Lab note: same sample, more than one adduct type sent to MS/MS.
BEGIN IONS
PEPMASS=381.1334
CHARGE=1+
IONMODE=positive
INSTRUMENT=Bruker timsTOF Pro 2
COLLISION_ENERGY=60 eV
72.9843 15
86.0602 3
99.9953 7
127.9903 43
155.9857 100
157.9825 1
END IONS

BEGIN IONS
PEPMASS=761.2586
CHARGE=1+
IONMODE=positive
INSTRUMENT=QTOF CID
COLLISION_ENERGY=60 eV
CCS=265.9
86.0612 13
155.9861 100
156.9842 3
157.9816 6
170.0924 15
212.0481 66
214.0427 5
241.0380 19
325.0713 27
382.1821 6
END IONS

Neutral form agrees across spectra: 380.1261 from 381.1334 as [M+H]+; 380.1257 from 761.2586 as [2M+H]+.
1. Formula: C17H21ClN4O4
2. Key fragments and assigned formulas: from the [2M+H]+ precursor, 241.0380 C10H10ClN2O3+, 212.0481 C10H11ClNO2+, 170.0924 C7H12N3O2+, 155.9861 C6H3ClNO2+, 86.0612 C4H8NO+
3. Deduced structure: Cc1nnc(C2CC(O)CN2C(=O)c2cnc(OCC(C)C)c(Cl)c2)o1
